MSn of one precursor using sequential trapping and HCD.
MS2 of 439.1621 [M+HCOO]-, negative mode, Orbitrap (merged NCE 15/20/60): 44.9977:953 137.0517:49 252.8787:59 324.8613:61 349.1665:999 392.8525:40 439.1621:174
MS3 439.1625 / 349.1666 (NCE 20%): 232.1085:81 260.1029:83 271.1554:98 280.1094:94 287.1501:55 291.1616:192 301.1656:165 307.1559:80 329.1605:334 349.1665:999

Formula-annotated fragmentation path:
C19H24FN4O7-, minus C2H2O4 gives C17H22FN4O3-
- What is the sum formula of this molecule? C18H23FN4O5
- Give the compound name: Eperezolid
- What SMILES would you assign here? c1(N2CC(CNC(C)=O)OC2=O)ccc(N2CCN(C(=O)CO)CC2)c(F)c1
